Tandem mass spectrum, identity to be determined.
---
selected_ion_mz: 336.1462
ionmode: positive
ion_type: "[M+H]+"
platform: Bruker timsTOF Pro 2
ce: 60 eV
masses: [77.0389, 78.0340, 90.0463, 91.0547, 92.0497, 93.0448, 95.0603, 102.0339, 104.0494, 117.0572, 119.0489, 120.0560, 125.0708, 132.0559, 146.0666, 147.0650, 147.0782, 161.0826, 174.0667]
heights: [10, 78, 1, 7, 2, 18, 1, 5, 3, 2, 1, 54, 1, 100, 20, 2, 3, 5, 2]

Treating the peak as [M+H]+ leaves a neutral of 336.1462 - 1.0073 = 335.1389 Da.
Filtering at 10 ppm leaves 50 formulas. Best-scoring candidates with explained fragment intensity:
C13H20F3N5S -0.7 ppm, 100%
C15H18FN5O3 -1.3 ppm, 100%
C18H17N5O2 +2.1 ppm, 100%
C16H22N3O3P -2.8 ppm, 100%
C15H21N5O2S -8.0 ppm, 100%
Tied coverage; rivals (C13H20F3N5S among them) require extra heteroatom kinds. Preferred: C18H17N5O2, +2.1 ppm, RDBE 13.
Annotated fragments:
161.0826 C8H9N4+, loss of C10H9NO2
132.0559 C7H6N3+, loss of C11H12N2O2
120.0560 C6H6N3+, loss of C12H12N2O2
102.0339 C7H4N+, loss of C11H14N4O2
91.0547 C7H7+, loss of C11H11N5O2
78.0340 C5H4N+, loss of C13H14N4O2
77.0389 C6H5+, loss of C12H13N5O2; phenyl
Suggested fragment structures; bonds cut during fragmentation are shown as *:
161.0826 *N(C)Cc1nnc2ccccn12
132.0559 *Cc1nnc2ccccn12
120.0560 *c1nnc2ccccn12
102.0339 *c1ccccc1C#N
The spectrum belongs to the C18H17N5O2 compound CC(Oc1ccccc1C#N)C(=O)N(C)Cc1nnc2ccccn12.
